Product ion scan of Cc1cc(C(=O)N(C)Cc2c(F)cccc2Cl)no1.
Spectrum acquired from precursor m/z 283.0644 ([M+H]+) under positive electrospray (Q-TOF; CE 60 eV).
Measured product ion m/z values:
STRONG: 107.0293 [C7H4F+] 108.0371 [C7H5F+] 143.0062 [C7H5ClF+] | MEDIUM: 83.0291 116.9904 | WEAK: 81.0134 122.9997 [C7H4Cl+]
CCS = 154.7
